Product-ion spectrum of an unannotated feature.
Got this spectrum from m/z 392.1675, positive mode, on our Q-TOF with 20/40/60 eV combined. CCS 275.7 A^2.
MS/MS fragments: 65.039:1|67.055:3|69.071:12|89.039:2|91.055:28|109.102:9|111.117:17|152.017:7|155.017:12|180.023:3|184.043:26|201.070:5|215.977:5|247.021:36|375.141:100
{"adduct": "[M+NH4]+", "fragments": "375.141 C16H27N2O4S2+, 184.043 C8H10NO2S+, 155.017 C7H7O2S+, 152.017 C7H6NOS+, 111.117 C8H15+, 109.102 C8H13+, 91.055 C7H7+, 69.071 C5H9+", "neutral_losses": "H3N (ammonia from the adduct) to 375.141", "formula": "C16H26N2O4S2", "smiles": "CNS(=O)(=O)c1cccc(CNS(=O)(=O)CC2(C)CCCCC2)c1"}
